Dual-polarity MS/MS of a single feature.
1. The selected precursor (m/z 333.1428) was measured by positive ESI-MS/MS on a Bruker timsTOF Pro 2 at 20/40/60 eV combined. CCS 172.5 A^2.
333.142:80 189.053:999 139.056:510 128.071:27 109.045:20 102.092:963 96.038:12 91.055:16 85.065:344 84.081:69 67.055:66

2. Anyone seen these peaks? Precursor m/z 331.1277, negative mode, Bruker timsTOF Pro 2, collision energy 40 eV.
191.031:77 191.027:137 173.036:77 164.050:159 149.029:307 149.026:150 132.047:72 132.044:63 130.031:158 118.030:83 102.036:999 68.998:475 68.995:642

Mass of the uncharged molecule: 332.1355 from 333.1428 as [M+H]+, 332.1350 from 331.1277 as [M-H]-.
FORMULA	C15H19F3N2O3
FRAGMENTS	from the [M-H]- precursor, 132.044 C8H6NO-, 68.998 C3HO2-, 68.995 CF3-
SMILES	COc1ccc(C(NC(=O)NCC2CCCO2)C(F)(F)F)cc1
